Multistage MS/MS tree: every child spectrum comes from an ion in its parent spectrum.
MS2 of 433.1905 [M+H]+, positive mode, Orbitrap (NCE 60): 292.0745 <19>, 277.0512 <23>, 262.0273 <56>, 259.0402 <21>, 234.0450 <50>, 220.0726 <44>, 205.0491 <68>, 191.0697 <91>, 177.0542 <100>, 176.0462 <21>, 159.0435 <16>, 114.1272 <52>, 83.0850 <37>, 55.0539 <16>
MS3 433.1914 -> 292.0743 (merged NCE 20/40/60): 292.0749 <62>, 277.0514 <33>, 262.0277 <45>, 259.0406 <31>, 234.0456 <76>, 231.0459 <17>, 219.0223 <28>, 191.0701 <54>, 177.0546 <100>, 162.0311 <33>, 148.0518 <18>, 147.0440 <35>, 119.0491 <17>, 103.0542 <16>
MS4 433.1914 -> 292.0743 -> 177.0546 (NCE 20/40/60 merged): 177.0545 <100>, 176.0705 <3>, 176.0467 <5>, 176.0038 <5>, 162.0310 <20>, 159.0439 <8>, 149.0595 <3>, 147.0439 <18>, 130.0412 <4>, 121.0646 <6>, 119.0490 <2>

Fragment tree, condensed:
C21H29N4O4S+ -(C8H15NO)-> C13H14N3O3S+ -(C3H5N3S)-> C10H9O3+
Which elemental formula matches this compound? C21H28N4O4S. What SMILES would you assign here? n12ncnc1sc(C(c1ccc(OC)c(OC)c1OC)N(C)C1CCCCC1)c2O. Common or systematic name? 5-[[cyclohexyl(methyl)amino](2,3,4-trimethoxyphenyl)methyl][1,3]thiazolo[3,2-b][1,2,4]triazol-6-ol.
